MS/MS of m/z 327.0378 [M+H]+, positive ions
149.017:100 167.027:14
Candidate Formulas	C8H16F2O7S2 (-0.1 ppm), C8H12Cl2N6O4 (+2.5 ppm), C15H10N4OS2 (+2.8 ppm), C20H4F2N2O (+4.2 ppm), C7H11F4N2O6P (+4.4 ppm); 58 CHNOPSFCl formulas within 5 ppm
Formula	C15H10N4OS2
Fragments	149.017 C7H5N2S+
Smiles	O=c1nc(SCc2cccc3nsnc23)[nH]c2ccccc12
Instrument	Orbitrap ID-X
Collision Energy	30% (normalized)
